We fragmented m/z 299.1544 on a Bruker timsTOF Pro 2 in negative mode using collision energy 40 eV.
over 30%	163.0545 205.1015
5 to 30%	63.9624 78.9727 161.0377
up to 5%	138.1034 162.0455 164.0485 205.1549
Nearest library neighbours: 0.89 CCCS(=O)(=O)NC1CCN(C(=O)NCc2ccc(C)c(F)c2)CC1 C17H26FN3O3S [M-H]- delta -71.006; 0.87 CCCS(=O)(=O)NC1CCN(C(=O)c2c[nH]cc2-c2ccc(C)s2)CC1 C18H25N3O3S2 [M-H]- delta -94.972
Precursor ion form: [M-H]-
So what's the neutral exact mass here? 300.1620
Neutral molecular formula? C13H24N4O2S
Give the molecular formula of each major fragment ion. 205.1015 C8H17N2O2S-; 163.0545 C5H11N2O2S-; 162.0455 C5H10N2O2S-; 161.0377 C5H9N2O2S-; 138.1034 C7H12N3-; 78.9727 HNO2S-; 63.9624 O2S-
Which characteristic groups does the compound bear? tertiary amine; sulfonamide; piperidine; pyrazole
What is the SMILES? CCCS(=O)(=O)NC1CCN(Cc2c[nH]nc2C)CC1
